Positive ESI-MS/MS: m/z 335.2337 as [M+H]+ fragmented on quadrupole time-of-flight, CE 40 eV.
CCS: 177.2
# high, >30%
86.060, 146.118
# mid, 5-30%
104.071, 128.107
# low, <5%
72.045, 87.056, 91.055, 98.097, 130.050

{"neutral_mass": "334.2256", "precursor_ion": "C19H31N2O3+", "formula": "C19H30N2O3", "groups": "alcohol, urea, benzene ring, morpholine", "smiles": "CC(O)CC1COCCN1C(=O)NCC(C)(C)Cc1ccccc1"}
